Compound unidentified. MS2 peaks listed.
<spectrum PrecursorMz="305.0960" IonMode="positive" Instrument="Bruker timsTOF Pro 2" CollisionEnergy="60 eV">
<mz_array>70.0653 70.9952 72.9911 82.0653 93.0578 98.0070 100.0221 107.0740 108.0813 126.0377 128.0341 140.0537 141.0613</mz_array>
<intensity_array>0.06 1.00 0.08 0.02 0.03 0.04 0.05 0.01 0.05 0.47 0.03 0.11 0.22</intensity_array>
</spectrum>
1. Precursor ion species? [M+H]+
2. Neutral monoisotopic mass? 304.0882
3. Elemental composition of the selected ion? C15H17N2O3S+
4. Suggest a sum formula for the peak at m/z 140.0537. C7H10NS+
5. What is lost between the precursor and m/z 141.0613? C8H6NO3
6. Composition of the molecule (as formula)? C15H16N2O3S
7. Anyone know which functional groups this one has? lactam; benzene ring; thiazole
8. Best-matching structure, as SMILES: CC(C)c1nc(COc2cccc3c2NC(=O)CO3)cs1
